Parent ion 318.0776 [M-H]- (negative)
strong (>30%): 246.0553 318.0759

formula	C19H13NO4
precursor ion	C19H12NO4-
fragments	246.0553 C16H8NO2-
class	Benzenoids / Anthracenes
smiles	CCOC(=O)c1c2c3c(cccc3[nH]c1=O)C(=O)c1ccccc1-2
name	NQDI-1
instrument	Orbitrap ID-X
collision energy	NCE 20
